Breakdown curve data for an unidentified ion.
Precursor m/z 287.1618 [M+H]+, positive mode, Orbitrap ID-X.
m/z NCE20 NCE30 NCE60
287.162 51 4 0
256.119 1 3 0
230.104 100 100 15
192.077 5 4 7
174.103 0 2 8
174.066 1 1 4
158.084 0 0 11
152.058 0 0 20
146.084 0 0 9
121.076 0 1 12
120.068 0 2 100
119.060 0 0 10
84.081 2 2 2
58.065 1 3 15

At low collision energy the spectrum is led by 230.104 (C11H12N5O+); at high energy, 120.068 (C7H8N2+) takes over.
{"fragments": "230.104 C11H12N5O+, 158.084 C10H10N2+, 121.076 C7H9N2+, 120.068 C7H8N2+, 58.065 C3H8N+", "formula": "C14H18N6O", "smiles": "CN1CCN(c2cc(C(=O)Nc3cn[nH]c3)ccn2)CC1"}
